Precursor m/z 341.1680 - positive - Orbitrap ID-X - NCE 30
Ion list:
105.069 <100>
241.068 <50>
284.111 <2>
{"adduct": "[M+H]+", "formula": "C20H24N2OS", "smiles": "Cc1cccc(COc2ccc(C(=S)N3CCN(C)CC3)cc2)c1"}
